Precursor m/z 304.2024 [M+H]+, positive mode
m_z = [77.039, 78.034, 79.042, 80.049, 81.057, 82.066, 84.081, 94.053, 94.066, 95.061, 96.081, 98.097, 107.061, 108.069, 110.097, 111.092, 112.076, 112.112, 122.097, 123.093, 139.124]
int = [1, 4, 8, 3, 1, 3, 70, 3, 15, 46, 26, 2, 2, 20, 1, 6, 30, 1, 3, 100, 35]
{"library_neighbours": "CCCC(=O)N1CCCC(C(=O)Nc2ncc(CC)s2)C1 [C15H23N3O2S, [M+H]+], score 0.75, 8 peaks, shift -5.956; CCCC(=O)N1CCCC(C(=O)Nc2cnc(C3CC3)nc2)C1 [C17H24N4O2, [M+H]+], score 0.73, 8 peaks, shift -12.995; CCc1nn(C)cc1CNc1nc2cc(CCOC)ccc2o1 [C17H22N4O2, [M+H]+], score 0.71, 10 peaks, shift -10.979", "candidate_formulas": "C17H25N3O2 (+1.5 ppm), C15H30NO3P (-4.0 ppm), C12H25F4N3O (+5.8 ppm), C15H24F3N3 (+9.5 ppm); 10 CHNOPSFCl formulas within 10 ppm", "formula": "C17H25N3O2", "rdbe": "7", "groups": "amide, pyridine, piperidine", "smiles": "CCCC(=O)N1CCCC(C(=O)N(CC)c2ccncc2)C1", "instrument": "Bruker timsTOF Pro 2", "collision_energy": "60 eV", "ccs": "173.6"}
